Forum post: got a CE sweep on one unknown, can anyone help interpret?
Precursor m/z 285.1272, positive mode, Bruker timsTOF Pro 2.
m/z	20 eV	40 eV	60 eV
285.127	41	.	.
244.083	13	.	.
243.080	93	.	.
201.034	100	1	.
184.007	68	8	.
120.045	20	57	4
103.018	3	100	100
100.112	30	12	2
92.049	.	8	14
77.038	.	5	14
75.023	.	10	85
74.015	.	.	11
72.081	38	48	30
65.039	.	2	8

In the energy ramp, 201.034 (C7H9N2O3S+) starts as the base peak and 103.018 (C7H3O+) ends as it.
adduct: [M+H]+
formula: C13H20N2O3S
smiles: CCCN(CCC)S(=O)(=O)c1ccc(C(N)=O)cc1
name: 4-(dipropylsulfamoyl)benzamide
